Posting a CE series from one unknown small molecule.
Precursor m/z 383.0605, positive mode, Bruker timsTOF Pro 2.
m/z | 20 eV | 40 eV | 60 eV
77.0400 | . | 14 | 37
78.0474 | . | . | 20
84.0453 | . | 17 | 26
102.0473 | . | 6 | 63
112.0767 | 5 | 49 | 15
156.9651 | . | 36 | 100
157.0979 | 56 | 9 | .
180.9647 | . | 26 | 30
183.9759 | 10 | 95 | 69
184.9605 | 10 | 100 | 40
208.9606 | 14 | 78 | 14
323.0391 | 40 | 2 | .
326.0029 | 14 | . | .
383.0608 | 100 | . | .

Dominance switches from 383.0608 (C16H20BrN2O4+) to 156.9651 (C6H6Br+) across the collision energy range.
What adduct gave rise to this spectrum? [M+H]+
Formula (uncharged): C16H19BrN2O4
SMILES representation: CCN1CC(C(=O)NC(CC(=O)O)c2cccc(Br)c2)CC1=O
